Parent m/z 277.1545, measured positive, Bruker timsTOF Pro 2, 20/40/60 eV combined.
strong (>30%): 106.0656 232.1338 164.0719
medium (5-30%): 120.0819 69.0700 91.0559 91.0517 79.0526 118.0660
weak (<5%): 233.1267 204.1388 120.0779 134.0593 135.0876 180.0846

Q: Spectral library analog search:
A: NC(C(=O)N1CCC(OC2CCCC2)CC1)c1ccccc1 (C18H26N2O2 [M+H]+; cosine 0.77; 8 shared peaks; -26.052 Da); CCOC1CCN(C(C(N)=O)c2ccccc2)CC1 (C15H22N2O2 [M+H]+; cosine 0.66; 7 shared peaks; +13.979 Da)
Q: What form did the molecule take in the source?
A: [M+H]+
Q: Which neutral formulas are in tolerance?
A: C15H20N2O3 (-0.6 ppm), C8H20N8OS (-3.1 ppm), C10H20F4N2O2 (+4.1 ppm), C14H25ClO3 (-7.2 ppm); 14 CHNOPSFCl formulas within 10 ppm
Q: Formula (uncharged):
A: C15H20N2O3
Q: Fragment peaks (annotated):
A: 232.1338 C14H18NO2+; 164.0719 C9H10NO2+; 106.0656 C7H8N+
Q: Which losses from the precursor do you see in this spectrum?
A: CH3NO (formamide (or NH3 + CO)) to 232.1338
Q: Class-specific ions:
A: 91.0559 = benzyl/tropylium
Q: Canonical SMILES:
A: NC(=O)C(NC(=O)COC1CCCC1)c1ccccc1
